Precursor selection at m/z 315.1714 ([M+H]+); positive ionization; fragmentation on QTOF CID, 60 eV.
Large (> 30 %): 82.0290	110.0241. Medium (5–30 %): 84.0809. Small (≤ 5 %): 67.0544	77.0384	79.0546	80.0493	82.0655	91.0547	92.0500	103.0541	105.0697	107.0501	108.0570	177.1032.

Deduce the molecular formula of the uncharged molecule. C18H22N2O3. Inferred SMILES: Cc1ccc(C)c(OC2CCN(C(=O)c3cc(C)no3)CC2)c1.
